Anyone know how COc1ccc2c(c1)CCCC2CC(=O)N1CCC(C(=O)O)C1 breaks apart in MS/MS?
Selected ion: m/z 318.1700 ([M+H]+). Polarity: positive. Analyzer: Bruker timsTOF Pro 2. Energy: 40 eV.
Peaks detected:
mz:71.050 ab:2.7; mz:91.055 ab:5.3
mz:119.050 ab:3.2; mz:121.065 ab:3.8
mz:129.070 ab:2.5; mz:146.074 ab:6.2
mz:161.097 ab:100.0
